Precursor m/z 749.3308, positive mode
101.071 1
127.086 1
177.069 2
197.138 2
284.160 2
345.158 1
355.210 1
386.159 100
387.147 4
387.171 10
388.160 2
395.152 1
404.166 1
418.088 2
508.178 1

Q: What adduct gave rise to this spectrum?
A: [2M+Na]+
Q: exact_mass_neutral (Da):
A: 363.1695
Q: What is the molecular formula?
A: C20H21N5O2
Q: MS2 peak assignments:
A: 386.159 C20H21N5NaO2+
Q: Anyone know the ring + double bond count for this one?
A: 13
Q: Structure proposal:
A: NC(=O)NCc1ccc(C(=O)NCc2ccc(Cn3cccn3)cc2)cc1
Q: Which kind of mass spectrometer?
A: Bruker timsTOF Pro 2
Q: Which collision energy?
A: 20/40/60 eV combined
Q: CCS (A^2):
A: 257.3
